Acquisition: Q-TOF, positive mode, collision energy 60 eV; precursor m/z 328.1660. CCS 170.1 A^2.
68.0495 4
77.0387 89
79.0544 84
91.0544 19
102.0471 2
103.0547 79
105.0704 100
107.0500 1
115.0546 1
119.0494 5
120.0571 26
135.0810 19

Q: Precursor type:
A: [M+H]+
Q: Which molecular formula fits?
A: C18H21N3O3
Q: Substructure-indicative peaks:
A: 91.0544 = benzyl/tropylium, 77.0387 = phenyl
Q: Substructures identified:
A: amide; methoxy; benzene ring; pyrimidine
Q: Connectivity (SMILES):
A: C1CC1c1nc(C(=O)N(C)CCc2ccccc2OC)cc(=O)[nH]1
Q: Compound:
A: 2-cyclopropyl-N-[2-(2-methoxyphenyl)ethyl]-N-methyl-6-oxo-1,6-dihydropyrimidine-4-carboxamide
